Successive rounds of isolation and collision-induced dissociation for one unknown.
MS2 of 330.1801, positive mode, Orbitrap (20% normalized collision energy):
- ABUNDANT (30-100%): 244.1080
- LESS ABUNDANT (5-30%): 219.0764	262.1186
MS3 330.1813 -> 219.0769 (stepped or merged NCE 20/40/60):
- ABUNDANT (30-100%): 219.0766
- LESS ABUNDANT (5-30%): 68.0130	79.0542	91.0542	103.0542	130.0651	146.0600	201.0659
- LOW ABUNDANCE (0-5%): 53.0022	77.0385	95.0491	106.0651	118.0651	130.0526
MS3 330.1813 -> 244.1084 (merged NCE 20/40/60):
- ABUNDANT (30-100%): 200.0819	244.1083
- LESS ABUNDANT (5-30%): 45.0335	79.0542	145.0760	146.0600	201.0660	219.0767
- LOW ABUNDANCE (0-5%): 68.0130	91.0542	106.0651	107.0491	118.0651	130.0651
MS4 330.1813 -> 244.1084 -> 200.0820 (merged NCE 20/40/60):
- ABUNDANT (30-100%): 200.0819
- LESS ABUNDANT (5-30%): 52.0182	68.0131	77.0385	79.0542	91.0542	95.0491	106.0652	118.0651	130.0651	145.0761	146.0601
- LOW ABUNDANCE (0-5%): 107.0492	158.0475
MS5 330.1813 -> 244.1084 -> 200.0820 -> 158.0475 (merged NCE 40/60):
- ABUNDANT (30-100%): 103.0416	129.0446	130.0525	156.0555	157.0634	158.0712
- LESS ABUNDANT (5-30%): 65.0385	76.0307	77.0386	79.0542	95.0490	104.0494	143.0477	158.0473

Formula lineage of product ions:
C18H24N3O3+ -(C7H13N)-> C11H11N2O3+
C18H24N3O3+ -(C5H10O)-> C13H14N3O2+ -(C2H4O)-> C11H10N3O+ -(C2H4N)-> C9H6N2O+
ADDUCT: [M+H]+
FORMULA: C18H23N3O3
NAME: 5-(3-ethyl-3-methylmorpholine-4-carbonyl)-2-(4-methylphenyl)-2,3-dihydro-1H-pyrazol-3-one
SMILES: CCC1(C)COCCN1C(=O)c1cc(=O)n(-c2ccc(C)cc2)[nH]1
